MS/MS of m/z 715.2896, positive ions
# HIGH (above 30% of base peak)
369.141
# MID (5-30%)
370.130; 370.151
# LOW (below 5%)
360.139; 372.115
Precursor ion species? [2M+Na]+. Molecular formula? C16H21F3N2O3. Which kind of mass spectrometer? Bruker timsTOF Pro 2. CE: 20 eV. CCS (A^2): 249.9.
